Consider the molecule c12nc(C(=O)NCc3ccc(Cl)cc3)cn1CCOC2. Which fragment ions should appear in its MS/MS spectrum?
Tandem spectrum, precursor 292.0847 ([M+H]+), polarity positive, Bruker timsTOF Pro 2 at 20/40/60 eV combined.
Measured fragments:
# Ion m/z,Int.
125.0163,1.00
151.0513,0.41
292.0851,0.17
107.0248,0.10
249.0802,0.09
89.0393,0.08
99.0004,0.05
